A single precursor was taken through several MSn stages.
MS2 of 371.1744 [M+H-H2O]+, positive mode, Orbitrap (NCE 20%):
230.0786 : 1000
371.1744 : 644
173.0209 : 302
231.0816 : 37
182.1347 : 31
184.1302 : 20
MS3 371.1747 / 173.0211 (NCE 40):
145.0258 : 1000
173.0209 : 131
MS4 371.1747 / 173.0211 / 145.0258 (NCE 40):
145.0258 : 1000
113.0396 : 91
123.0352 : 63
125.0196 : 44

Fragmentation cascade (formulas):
C17H23BF3N2O3+, minus C9H19BN2O2 gives C8H4F3O+, minus CO gives C7H4F3+
formula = C17H24BF3N2O4
smiles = CC(C)CC(NC(=O)C(C)(C)NC(=O)c1ccccc1C(F)(F)F)B(O)O
